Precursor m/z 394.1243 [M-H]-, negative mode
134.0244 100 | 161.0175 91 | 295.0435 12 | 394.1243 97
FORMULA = C21H21N3O3S
FRAGMENTS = 161.0175 C8H5N2S-; 134.0244 C7H4NO2-
SMILES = c1(C(=O)Nc2ccc(OC3CCCCC3O)cc2)cnc(-c2ccncc2)s1
INSTRUMENT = Bruker timsTOF Pro 2
COLLISION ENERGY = 20 eV
CCS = 207.8
